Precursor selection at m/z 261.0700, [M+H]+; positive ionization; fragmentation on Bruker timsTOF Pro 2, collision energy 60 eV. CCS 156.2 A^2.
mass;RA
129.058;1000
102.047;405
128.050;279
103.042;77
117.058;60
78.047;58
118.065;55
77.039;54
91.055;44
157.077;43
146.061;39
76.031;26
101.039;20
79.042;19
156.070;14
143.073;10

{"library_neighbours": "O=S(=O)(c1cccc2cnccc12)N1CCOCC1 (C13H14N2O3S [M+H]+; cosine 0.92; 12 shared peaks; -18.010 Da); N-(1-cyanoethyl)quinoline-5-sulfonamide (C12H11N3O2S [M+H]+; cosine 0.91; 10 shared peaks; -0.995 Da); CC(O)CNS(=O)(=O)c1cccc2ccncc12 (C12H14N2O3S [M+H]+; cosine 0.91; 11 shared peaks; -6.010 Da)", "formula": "C13H12N2O2S", "precursor_ion": "C13H13N2O2S+", "fragments": "129.058 C9H7N+, 128.050 C9H6N+, 77.039 C6H5+", "groups": "sulfonamide; benzene ring; pyridine; alkyne", "smiles": "C#CCN(C)S(=O)(=O)c1cccc2cnccc12"}
